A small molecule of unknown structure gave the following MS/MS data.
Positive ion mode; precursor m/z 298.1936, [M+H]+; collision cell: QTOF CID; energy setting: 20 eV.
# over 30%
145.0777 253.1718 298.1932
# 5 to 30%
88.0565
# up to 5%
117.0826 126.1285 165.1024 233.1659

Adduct [M+H]+ -> M = 298.1936 - 1.0073 = 297.1863 Da
We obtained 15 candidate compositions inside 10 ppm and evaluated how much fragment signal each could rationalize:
C17H28ClNO +1.3 ppm, 91%
C16H28NO2P +1.9 ppm, 92%
C15H24FN3O2 +3.6 ppm, 100%
C10H25ClFN7 +6.5 ppm, 54%
C8H21F2N9O +8.8 ppm, 55%
Flag: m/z 88.0565 has no C16H28NO2P-derived formula; C15H24FN3O2 gives C4H7FN+.
Record: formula C15H24FN3O2; mass accuracy +3.6 ppm; RDBE 5; chosen by fragment support.
Identify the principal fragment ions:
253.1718 C14H22FN2O+, loss of formamide (or NH3 + CO) (CH3NO)
145.0777 C6H10FN2O+, loss of C9H15NO
126.1285 C8H16N+, loss of C7H9FN2O2
88.0565 C4H7FN+, loss of C11H18N2O2
Pieces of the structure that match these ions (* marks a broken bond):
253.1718 *C1CC(F)CN1CC(=O)N(C1CCCC1)C1CC1
145.0777 *CN1CC(F)CC1C(N)=O
126.1285 *N(C1CCCC1)C1CC1
88.0565 *C1CC(F)CN1*
It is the C15H24FN3O2 compound drawn as C1CCCC1N(C(=O)CN1CC(F)CC1C(N)=O)C1CC1.
